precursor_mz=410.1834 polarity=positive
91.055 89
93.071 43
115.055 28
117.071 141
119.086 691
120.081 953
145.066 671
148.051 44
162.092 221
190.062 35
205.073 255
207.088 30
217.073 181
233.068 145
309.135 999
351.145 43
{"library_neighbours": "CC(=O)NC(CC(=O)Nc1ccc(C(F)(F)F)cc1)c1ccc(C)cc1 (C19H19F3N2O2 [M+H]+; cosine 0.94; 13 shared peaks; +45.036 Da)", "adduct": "[M+H]+", "candidate_formulas": "C20H28ClN3O4 (-1.7 ppm), C21H23N5O4 (+2.7 ppm), C15H31ClF3N3O2S (-4.0 ppm), C20H29Cl2N5 (-9.5 ppm); 110 CHNOPSFCl formulas within 10 ppm", "formula": "C21H23N5O4", "fragments": "309.135 C17H17N4O2+, 205.073 C9H9N4O2+, 145.066 C10H9O+, 120.081 C8H10N+, 119.086 C9H11+", "smiles": "CC(=O)NC(CC(=O)Nc1cnc2c(c1)c(=O)n(C)c(=O)n2C)c1ccc(C)cc1", "instrument": "Bruker timsTOF Pro 2", "collision_energy": "40 eV", "ccs": "205.8"}
